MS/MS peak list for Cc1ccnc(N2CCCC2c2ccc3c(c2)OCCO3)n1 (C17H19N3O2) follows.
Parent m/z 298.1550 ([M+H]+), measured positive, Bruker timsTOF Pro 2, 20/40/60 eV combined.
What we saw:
>30%: m/z 162.1031 [C9H12N3+]
5-30%: m/z 93.0451 [C5H5N2+]; 115.0546 [C9H7+]; 117.0702 [C9H9+]; 118.0418 [C6H4N3+]; 122.0717 [C6H8N3+]; 145.0675; 147.0795 [C10H11O+]; 174.0677; 189.0915 [C12H13O2+]; 298.1556 [C17H20N3O2+]
<5%: m/z 149.0599 [C9H9O2+]
